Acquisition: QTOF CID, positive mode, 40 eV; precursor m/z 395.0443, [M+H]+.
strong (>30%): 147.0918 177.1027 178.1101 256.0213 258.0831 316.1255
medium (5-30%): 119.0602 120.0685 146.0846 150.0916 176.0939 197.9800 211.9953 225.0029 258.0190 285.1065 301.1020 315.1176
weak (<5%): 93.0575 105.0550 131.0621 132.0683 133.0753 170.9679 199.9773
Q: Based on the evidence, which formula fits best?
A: C14H20BrFN2O3S
Q: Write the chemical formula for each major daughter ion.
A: 316.1255 C14H21FN2O3S+; 178.1101 C10H14N2O+; 147.0918 C9H11N2+
Q: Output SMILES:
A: C(CF)CCS(=O)(=O)Nc1cc(N2CCOCC2)ccc1Br
